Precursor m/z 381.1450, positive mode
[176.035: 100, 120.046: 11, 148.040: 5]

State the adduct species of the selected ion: [M+H]+
Neutral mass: 380.1372
What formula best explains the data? C21H20N2O5
Determine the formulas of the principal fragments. 176.035 C9H6NO3+, 148.040 C8H6NO2+, 120.046 C7H6NO+
List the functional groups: ester, amide, methoxy, benzene ring, pyrrolidine
Structure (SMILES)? COC(=O)C1CN(C(=O)c2cccc3c2oc(=O)n3C)CC1c1ccccc1
Instrument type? Bruker timsTOF Pro 2
Energy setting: 40 eV
Collision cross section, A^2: 190.9
